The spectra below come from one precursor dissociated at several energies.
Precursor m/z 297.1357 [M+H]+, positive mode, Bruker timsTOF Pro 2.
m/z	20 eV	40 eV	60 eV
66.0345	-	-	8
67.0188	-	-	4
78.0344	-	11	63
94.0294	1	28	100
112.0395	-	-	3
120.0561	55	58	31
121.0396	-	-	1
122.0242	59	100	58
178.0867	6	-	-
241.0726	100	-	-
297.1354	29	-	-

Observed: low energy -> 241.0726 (C12H9N4O2+) base peak; high energy -> 94.0294 (C5H4NO+) base peak.
Fragments	241.0726 C12H9N4O2+; 120.0561 C6H6N3+; 94.0294 C5H4NO+; 78.0344 C5H4N+
Formula	C16H16N4O2
Smiles	c1(-c2cccnc2OCC(C)C)nc(-c2ccccn2)no1
Name	2-(2-methylpropoxy)-3-[3-(pyridin-2-yl)-1,2,4-oxadiazol-5-yl]pyridine
